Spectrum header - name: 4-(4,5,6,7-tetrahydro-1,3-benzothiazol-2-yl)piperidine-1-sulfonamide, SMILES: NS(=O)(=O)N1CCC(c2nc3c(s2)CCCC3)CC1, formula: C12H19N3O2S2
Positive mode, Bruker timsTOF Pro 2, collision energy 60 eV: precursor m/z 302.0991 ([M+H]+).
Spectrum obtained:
{"msms": {"77.0390": 13,"79.0547": 28,"82.0655": 44,"98.0061": 14,"112.0228": 32,"113.0423": 11,"138.0375": 29,"139.0351": 13,"140.0530": 92,"150.0370": 11,"152.0531": 18,"153.0601": 12,"164.0532": 15,"166.0687": 100,"167.0654": 42,"177.0609": 14,"178.0682": 26,"180.0842": 18,"192.0843": 13,"206.0997": 14}}
